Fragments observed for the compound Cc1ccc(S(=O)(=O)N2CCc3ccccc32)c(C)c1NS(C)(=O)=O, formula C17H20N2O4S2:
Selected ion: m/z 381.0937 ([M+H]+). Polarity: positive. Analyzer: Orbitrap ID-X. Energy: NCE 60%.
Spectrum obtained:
ions = [
    (118.065,0.417),
    (119.073,1.000),
    (213.065,0.326)
]
